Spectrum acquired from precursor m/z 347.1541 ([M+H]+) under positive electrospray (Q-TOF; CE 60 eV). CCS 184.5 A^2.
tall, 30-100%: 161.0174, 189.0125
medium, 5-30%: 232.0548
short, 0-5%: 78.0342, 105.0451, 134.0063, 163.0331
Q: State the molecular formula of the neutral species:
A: C17H22N4O2S
Q: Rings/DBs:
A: 9
Q: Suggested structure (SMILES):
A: CC1(C)COCCN1CCNC(=O)c1cnc(-c2ccccn2)s1
